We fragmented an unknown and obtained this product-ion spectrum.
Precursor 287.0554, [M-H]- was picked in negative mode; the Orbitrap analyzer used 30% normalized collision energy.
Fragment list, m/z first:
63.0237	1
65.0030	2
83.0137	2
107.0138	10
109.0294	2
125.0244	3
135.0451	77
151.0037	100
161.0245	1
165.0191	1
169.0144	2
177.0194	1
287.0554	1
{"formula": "C15H12O6", "smiles": "O=C1CC(c2ccc(O)c(O)c2)Oc2cc(O)cc(O)c21", "name": "Eriodictyol", "reported_from": "Vicia faba, Arachis hypogaea, Xerochrysum bracteatum, Thymus vulgaris, among others"}
